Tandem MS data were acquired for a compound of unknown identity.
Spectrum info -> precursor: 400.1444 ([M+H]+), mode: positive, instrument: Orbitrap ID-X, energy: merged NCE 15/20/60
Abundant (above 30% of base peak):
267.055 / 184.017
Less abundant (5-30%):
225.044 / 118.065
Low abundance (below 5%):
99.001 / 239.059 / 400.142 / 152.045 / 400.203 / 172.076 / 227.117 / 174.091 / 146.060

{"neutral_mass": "399.1365", "fragments": "267.055 C10H11N4O3S+, 239.059 C9H11N4O2S+, 225.044 C8H9N4O2S+, 118.065 C8H8N+", "formula": "C19H21N5O3S", "smiles": "Cn1c(=O)c2nc(SCC(=O)N3CCCc4ccccc43)n(C)c2n(C)c1=O"}
